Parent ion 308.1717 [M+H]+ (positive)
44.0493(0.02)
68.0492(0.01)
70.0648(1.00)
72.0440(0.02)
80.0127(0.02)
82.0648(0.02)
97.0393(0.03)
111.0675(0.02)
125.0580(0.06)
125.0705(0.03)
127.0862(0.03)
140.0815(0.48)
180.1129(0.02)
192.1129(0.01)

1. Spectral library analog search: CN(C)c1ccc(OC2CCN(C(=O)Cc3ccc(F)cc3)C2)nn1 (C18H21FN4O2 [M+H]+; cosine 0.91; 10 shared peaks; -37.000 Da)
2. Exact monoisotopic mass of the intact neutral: 307.1644
3. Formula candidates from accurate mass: C14H21N5O3 (-0.1 ppm), C12H23F2N5S (+0.7 ppm), C9H22ClN9O (+2.7 ppm), C13H25NO7 (+4.3 ppm); 7 CHNOPSFCl formulas within 5 ppm
4. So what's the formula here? C14H21N5O3
5. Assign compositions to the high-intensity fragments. 140.0815 C6H10N3O+; 125.0705 C6H9N2O+; 125.0580 C5H7N3O+; 97.0393 C4H5N2O+; 70.0648 C4H8N+
6. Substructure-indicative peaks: 70.0648 = pyrrolinium (proline/pyrrolidine immonium)
7. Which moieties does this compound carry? amide; pyrrolidine
8. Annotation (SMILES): CC(=O)NCC(=O)N1CCC(Oc2ccc(N(C)C)nn2)C1
9. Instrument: Orbitrap ID-X
10. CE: NCE 60
